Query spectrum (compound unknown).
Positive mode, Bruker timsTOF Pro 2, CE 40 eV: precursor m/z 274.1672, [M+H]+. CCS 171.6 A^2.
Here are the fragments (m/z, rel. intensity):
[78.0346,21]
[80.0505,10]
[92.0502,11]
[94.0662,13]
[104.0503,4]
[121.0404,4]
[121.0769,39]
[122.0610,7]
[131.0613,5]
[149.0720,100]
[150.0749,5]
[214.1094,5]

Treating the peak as [M+H]+ leaves a neutral of 274.1672 - 1.0073 = 273.1599 Da.
10 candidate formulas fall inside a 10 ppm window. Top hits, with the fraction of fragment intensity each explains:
C11H20FN5O2 -0.7 ppm, 41%
C6H21ClFN9 +2.5 ppm, 17%
C12H24N3O2P -2.5 ppm, 45%
C14H19N5O +3.5 ppm, 91%
C11H23N5OS -8.8 ppm, 41%
C14H19N5O accounts for the largest share of fragment intensity and is selected (+3.5 ppm, RDBE 8).
Identify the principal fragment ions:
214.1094 C11H12N5+, loss of C3H8O
149.0720 C8H9N2O+, loss of C6H11N3
131.0613 C8H7N2+, loss of C6H13N3O
121.0769 C7H9N2+, loss of C7H11N3O
104.0503 C7H6N+, loss of C7H14N4O
94.0662 C6H8N+, loss of C8H12N4O
92.0502 C6H6N+, loss of C8H14N4O
80.0505 C5H6N+, loss of C9H14N4O
78.0346 C5H4N+, loss of C9H16N4O
Everything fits 2-(dimethylamino)-N-[1-(propan-2-yl)-1H-pyrazol-4-yl]pyridine-3-carboxamide, C14H19N5O, SMILES CC(C)n1cc(NC(=O)c2cccnc2N(C)C)cn1.
